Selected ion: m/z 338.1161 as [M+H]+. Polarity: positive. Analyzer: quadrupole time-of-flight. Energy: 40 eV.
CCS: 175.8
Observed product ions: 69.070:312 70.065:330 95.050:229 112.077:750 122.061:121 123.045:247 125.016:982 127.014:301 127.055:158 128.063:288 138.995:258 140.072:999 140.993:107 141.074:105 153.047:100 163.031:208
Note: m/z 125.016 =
C7H6Cl+
Indicative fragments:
125.016 = chlorobenzyl; 70.065 = pyrrolinium (proline/pyrrolidine immonium)
Predicted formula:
C17H20ClNO4
Moieties:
carboxylic acid, amide, alcohol, benzene ring, pyrrolidine, aryl chloride
Which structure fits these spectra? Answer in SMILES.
O=C(O)CC1(CC(=O)N2CCC(O)C2c2ccc(Cl)cc2)CC1
Which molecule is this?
rac-2-(1-{2-[(2R,3R)-2-(4-chlorophenyl)-3-hydroxypyrrolidin-1-yl]-2-oxoethyl}cyclopropyl)acetic acid
